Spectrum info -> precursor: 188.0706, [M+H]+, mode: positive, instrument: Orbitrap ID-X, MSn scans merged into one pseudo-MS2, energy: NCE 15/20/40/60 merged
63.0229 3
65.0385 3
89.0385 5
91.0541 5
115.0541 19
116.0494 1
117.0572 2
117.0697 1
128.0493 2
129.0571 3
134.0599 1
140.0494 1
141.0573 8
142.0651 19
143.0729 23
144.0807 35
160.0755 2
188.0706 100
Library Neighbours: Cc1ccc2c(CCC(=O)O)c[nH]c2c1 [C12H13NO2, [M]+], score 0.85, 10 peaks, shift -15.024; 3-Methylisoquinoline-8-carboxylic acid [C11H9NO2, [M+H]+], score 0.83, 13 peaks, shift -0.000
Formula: C11H9NO2
Fragments: 144.0807 C10H10N+; 143.0729 C10H9N+; 142.0651 C10H8N+; 141.0573 C10H7N+; 129.0571 C9H7N+
Smiles: Cc1ccc(C(=O)O)c2cccnc12
